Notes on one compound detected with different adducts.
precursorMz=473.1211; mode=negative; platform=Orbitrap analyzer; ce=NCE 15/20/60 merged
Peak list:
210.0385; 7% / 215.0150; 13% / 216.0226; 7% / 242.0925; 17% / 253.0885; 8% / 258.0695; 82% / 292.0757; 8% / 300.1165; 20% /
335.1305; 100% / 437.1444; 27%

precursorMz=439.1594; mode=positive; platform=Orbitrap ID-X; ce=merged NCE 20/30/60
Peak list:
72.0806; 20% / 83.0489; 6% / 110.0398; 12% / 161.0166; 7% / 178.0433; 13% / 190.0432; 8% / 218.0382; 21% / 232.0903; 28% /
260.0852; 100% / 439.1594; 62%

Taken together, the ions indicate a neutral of 438.1517 from 473.1211 as [M+Cl]-; 438.1521 from 439.1594 as [M+H]+.
Question: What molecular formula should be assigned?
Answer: C23H23FN4O2S
Question: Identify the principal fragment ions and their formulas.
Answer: from the [M+Cl]- precursor, 437.1444 C23H22FN4O2S-
Question: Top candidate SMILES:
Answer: CCC(SC1=Nc2ccccc2C2=NC(C(C)C)C(=O)N12)C(=O)Nc1ccc(F)cc1
